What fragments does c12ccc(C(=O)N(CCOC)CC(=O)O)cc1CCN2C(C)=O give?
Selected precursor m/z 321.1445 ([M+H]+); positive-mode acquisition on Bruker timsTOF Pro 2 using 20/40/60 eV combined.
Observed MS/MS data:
91.0546 = 4
117.0579 = 6
118.0655 = 29
146.0606 = 84
188.0714 = 100
